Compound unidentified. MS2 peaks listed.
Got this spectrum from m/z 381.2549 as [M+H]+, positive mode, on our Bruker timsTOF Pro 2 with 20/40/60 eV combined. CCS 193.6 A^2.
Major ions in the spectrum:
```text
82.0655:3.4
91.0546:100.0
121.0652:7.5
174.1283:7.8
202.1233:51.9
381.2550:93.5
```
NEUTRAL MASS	380.2464
PRECURSOR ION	C24H33N2O2+
FRAGMENTS	202.1233 C13H16NO+, 174.1283 C12H16N+, 121.0652 C8H9O+, 91.0546 C7H7+, 82.0655 C5H8N+
DIAGNOSTIC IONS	91.0546 = benzyl/tropylium
FORMULA	C24H32N2O2
RDBE	10
GROUPS	amide, tertiary amine, benzene ring, piperidine
SMILES	CC(C)Oc1ccc(CCNC(=O)C2CCN(Cc3ccccc3)CC2)cc1
